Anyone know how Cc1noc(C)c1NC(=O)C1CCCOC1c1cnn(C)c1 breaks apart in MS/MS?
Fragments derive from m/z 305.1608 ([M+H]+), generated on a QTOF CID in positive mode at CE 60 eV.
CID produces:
68.050; 98 [C4H6N+]
77.039; 167
80.049; 263 [C5H6N+]
83.061; 178 [C4H7N2+]
91.055; 146
92.049; 109 [C6H6N+]
93.057; 189 [C6H7N+]
94.065; 340
95.061; 999 [C5H7N2+]
105.045; 130 [C6H5N2+]
106.066; 180 [C7H8N+]
107.061; 114 [C6H7N2+]
107.072; 91
108.081; 86
109.040; 585 [C5H5N2O+]
109.076; 97 [C6H9N2+]
119.061; 160 [C7H7N2+]
121.076; 313 [C7H9N2+]
133.076; 431 [C8H9N2+]
135.092; 713 [C8H11N2+]
CCS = 176.2
